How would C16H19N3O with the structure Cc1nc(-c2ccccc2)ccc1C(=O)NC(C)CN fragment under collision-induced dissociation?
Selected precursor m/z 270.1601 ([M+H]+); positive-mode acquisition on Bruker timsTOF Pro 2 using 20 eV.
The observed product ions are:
109.1017=0.120
119.0607=0.034 = C7H7N2+
131.0607=0.035 = C8H7N2+
145.0401=1.000
162.0669=0.413
174.0668=0.119 = C9H8N3O+
270.1613=0.507 = C16H20N3O+
